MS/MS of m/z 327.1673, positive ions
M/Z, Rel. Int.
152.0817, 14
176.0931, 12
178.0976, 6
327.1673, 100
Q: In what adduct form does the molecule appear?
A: [M+H]+
Q: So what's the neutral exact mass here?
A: 326.1604
Q: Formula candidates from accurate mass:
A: C16H32Cl2S (-0.5 ppm), C15H18N8O (-1.0 ppm), C12H27N2O6P (-2.0 ppm), C12H27FN4OS2 (-3.1 ppm), C12H19FN8O2 (-4.5 ppm); 18 CHNOPSFCl formulas within 5 ppm
Q: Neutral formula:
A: C15H18N8O
Q: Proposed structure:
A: COc1cc(N2CCN(c3nccn4c(C)nnc34)CC2)ncn1
Q: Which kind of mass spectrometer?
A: Orbitrap ID-X
Q: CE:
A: NCE 20%
